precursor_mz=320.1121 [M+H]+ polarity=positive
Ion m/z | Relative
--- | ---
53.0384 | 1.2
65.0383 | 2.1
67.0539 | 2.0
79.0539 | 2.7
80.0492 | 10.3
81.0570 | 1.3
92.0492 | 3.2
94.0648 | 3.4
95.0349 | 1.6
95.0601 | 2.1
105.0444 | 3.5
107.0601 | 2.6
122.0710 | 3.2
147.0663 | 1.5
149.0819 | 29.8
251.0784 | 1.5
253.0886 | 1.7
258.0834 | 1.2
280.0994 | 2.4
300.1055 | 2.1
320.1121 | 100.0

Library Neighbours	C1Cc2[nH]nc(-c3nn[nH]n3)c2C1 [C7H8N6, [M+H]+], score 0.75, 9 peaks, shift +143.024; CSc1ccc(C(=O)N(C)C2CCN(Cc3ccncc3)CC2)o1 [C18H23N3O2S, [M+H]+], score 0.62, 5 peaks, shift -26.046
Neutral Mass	319.1045
Formula	C15H12F3N5
Precursor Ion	C15H13F3N5+
Fragments	94.0648 C6H8N+, 92.0492 C6H6N+
Smiles	C1Cc2nc3ncnn3c(Nc3cccc(C(F)(F)F)c3)c2C1
Instrument	Orbitrap ID-X
Collision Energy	stepped or merged NCE 20/60
